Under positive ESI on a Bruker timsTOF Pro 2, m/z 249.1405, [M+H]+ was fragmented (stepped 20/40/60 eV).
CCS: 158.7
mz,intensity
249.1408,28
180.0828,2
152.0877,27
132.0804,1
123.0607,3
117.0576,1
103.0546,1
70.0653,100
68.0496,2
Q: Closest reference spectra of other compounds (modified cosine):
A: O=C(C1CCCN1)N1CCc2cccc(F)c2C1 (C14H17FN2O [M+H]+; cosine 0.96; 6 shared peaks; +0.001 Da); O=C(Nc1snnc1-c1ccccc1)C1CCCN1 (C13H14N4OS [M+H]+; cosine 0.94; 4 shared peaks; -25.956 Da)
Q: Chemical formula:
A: C14H17FN2O
Q: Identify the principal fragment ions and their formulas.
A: 152.0877 C9H11FN+; 70.0653 C4H8N+
Q: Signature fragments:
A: 70.0653 = pyrrolinium (proline/pyrrolidine immonium)
Q: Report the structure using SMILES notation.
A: O=C(C1CCCN1)N1CCc2cc(F)ccc2C1
